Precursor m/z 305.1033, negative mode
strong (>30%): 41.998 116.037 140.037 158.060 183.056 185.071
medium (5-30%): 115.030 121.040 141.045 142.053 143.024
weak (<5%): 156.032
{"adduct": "[M-H]-", "neutral_mass": "306.1117", "formula": "C17H14N4O2", "fragments": "185.071 C11H9N2O-; 183.056 C11H7N2O-; 158.060 C10H8NO-; 140.037 C9H4N2-; 41.998 CNO-", "diagnostic_ions": "41.998 = cyanate", "groups": "amide, ketone, benzene ring, pyridine, indole", "smiles": "CC(=O)c1ccc2[nH]cc(C=NNC(=O)c3ccncc3)c2c1", "instrument": "Orbitrap ID-X", "collision_energy": "60% (normalized)"}
